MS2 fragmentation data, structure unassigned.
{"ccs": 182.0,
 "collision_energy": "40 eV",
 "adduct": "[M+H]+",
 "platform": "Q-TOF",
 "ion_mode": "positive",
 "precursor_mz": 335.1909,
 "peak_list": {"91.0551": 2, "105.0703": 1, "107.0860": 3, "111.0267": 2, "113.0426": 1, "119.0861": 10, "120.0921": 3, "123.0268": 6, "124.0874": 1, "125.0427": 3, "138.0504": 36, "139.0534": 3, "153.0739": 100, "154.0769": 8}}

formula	C17H26N4OS
groups	tertiary amine; morpholine; thiophene
smiles	CCn1cnnc1C1CN(Cc2ccc(C(C)(C)C)s2)CCO1
name	4-[(5-tert-butylthiophen-2-yl)methyl]-2-(4-ethyl-4H-1,2,4-triazol-3-yl)morpholine
